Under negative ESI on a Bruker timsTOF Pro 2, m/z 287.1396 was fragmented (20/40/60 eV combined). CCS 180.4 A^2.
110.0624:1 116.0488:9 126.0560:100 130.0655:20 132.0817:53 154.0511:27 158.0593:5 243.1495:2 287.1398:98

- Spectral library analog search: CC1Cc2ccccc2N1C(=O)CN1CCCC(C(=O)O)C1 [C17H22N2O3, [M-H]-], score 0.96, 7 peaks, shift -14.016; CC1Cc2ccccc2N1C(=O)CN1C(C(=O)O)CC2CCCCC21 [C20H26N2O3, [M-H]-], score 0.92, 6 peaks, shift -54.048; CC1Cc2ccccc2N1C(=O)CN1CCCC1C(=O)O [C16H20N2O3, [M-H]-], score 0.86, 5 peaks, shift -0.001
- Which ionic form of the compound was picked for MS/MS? [M-H]-
- Anyone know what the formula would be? C16H20N2O3
- Fragment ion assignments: 158.0593 C10H8NO-, 154.0511 C7H8NO3-, 132.0817 C9H10N-, 130.0655 C9H8N-, 126.0560 C6H8NO2-, 116.0488 C8H6N-
- Proposed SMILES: CC1Cc2ccccc2N1C(=O)CN1CCC(C(=O)O)C1
